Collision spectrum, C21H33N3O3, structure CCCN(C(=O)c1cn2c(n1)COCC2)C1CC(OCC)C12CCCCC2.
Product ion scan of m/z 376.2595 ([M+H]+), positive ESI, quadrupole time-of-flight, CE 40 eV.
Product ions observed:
tall [> 30 %]: 151.051. medium [5–30 %]: 79.054, 93.070, 121.102, 210.125. short [≤ 5 %]: 77.039, 81.071, 85.065, 91.055, 95.086, 107.024, 139.112, 150.067.
